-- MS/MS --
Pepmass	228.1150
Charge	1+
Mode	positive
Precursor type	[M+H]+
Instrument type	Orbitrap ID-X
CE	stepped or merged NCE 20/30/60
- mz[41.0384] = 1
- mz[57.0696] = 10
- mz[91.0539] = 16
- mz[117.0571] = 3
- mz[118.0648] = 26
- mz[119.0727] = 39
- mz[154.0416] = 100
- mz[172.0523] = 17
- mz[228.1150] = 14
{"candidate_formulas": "C12H18ClNO (+0.1 ppm), C11H18NO2P (+0.9 ppm), C10H14FN3O2 (+3.2 ppm), C9H19ClFNO2 (-4.9 ppm); 6 CHNOPSFCl formulas within 5 ppm", "formula": "C12H18ClNO", "fragments": "172.0523 C8H11ClNO+; 154.0416 C8H9ClN+; 119.0727 C8H9N+; 118.0648 C8H8N+; 91.0539 C7H7+; 57.0696 C4H9+", "diagnostic_ions": "91.0539 = benzyl/tropylium, 57.0696 = butyl cation", "class": "Halobenzenes", "groups": "alcohol; secondary amine; benzene ring; aryl chloride", "smiles": "c1ccc(C(O)CNC(C)(C)C)c(Cl)c1", "name": "2-(tert-butylamino)-1-(2-chlorophenyl)ethanol"}
